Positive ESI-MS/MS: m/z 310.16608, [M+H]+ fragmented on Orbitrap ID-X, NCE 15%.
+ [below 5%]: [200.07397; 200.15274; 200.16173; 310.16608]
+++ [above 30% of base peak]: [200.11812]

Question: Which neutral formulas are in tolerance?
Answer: C17H19N5O (-0.5 ppm), C12H19F4N5 (+3.7 ppm), C16H23NO5 (+3.8 ppm), C14H25F2NO2S (+4.5 ppm); 11 CHNOPSFCl formulas within 5 ppm
Question: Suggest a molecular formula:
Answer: C17H19N5O
Question: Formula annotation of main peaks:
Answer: 200.11812 C12H14N3+
Question: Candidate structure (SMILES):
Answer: Cc1ccc(OCC2CCN(c3ncccc3C#N)CC2)nn1
